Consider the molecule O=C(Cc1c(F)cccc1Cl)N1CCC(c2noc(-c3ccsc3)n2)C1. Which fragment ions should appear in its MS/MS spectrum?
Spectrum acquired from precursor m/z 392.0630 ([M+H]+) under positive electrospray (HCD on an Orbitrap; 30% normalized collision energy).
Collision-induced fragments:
222.0695	100	C10H12N3OS+
392.0624	12	C18H16ClFN3O2S+
110.9898	11
143.0057	11	C7H5ClF+
194.0381	7	C8H8N3OS+
95.0602	5	C5H7N2+
81.0168	3
113.0707	3
176.0276	2	C8H6N3S+
204.0653	2
79.0210	2
